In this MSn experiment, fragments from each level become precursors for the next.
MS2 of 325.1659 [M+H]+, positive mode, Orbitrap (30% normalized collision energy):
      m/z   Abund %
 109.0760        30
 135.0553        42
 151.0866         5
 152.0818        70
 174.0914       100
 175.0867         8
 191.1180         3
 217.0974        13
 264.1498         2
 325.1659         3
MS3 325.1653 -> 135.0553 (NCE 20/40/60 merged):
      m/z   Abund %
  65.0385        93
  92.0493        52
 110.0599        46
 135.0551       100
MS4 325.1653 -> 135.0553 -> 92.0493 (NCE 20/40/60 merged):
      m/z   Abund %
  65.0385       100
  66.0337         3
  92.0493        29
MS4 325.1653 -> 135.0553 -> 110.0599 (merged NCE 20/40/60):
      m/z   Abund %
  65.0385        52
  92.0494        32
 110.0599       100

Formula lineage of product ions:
C18H21N4O2+ -(C11H14N2O)-> C7H7N2O+ -(CHNO)-> C6H6N+
1. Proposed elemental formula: C18H20N4O2
2. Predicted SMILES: Cc1ccc(N2CC(NC(=O)Nc3cccc(C)n3)CC2=O)cc1
